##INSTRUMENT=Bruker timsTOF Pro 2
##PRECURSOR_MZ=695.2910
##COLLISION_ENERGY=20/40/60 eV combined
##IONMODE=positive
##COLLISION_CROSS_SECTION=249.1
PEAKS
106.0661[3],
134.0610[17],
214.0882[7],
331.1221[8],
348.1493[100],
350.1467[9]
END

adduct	[2M+H]+
formula	C16H21N5O2S
fragments	331.1221 C16H19N4O2S+, 134.0610 C8H8NO+
name	4-({[4-ethyl-5-(morpholin-4-yl)-4H-1,2,4-triazol-3-yl]sulfanyl}methyl)benzamide
smiles	CCn1c(SCc2ccc(C(N)=O)cc2)nnc1N1CCOCC1
